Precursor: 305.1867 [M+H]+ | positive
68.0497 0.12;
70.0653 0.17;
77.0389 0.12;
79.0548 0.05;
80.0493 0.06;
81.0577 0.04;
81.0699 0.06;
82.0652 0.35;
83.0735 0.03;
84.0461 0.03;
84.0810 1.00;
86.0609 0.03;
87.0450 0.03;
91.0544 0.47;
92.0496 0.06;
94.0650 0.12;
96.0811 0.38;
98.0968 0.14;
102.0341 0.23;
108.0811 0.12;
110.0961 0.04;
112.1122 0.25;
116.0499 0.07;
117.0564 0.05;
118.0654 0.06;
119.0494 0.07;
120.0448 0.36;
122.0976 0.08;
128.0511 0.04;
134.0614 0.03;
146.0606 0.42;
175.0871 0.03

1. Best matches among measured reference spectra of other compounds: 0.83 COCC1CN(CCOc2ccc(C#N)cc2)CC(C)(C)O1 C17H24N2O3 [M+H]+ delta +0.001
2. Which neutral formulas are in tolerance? C17H24N2O3 (+2.4 ppm), C11H25N6O2P (+5.8 ppm), C10H21FN8O2 (+7.5 ppm); 15 CHNOPSFCl formulas within 10 ppm
3. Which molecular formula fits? C17H24N2O3
4. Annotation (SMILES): COCC1CN(CCOc2ccccc2C#N)CC(C)(C)O1
5. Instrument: Bruker timsTOF Pro 2
6. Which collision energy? 60 eV
7. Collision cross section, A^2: 171.6
